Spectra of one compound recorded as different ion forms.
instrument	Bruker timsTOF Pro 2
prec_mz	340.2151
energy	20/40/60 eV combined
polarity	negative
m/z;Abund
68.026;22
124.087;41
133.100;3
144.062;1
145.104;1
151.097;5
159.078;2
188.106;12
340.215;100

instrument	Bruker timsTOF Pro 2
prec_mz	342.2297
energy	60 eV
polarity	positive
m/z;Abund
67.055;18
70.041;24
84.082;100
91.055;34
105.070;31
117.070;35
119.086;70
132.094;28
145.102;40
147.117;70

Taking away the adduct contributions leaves 341.2224 from 340.2151 as [M-H]-, 341.2224 from 342.2297 as [M+H]+.
- Chemical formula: C19H27N5O
- Exercise: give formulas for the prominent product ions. from the [M-H]- precursor, 188.106 C12H14NO-, 151.097 C7H11N4-, 124.087 C6H10N3-, 68.026 C2H2N3-
- Structure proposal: Cc1cc(C)c(CCNC(=O)N2CCC(n3cncn3)CC2)c(C)c1
